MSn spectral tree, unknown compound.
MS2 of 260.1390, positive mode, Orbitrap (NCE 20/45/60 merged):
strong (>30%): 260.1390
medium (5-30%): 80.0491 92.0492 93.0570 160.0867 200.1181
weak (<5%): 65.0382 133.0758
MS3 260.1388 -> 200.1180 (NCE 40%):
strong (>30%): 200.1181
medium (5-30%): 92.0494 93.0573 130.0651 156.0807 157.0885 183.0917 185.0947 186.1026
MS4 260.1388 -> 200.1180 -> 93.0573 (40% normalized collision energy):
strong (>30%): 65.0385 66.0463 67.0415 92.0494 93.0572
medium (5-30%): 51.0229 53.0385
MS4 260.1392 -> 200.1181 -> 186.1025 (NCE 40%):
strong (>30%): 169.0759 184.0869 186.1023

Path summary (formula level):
C14H18N3O2+ -(C2H4O2)-> C12H14N3+ -(C6H7N2)-> C6H7N+
C14H18N3O2+ -(C2H4O2)-> C12H14N3+ -(CH2)-> C11H12N3+
Question: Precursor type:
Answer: [M+H]+
Question: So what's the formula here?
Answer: C14H17N3O2
Question: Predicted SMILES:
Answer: CC(C)(C)c1cc(C(=O)O)nn1Cc1cccnc1
